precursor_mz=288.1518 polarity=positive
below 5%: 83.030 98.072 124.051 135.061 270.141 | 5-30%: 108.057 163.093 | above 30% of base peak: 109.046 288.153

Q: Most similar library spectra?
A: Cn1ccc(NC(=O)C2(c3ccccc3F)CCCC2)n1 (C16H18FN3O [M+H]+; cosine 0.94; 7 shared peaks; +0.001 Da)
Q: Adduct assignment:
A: [M+H]+
Q: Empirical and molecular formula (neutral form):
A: C16H18FN3O
Q: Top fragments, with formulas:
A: 163.093 C11H12F+; 109.046 C7H6F+; 98.072 C4H8N3+
Q: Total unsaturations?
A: 9
Q: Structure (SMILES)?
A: Cn1ccc(NC(=O)C2(c3cccc(F)c3)CCCC2)n1
Q: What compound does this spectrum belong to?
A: 1-(3-fluorophenyl)-N-(1-methyl-1H-pyrazol-3-yl)cyclopentane-1-carboxamide
Q: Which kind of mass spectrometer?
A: Bruker timsTOF Pro 2
Q: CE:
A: stepped 20/40/60 eV
Q: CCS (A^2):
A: 169.3
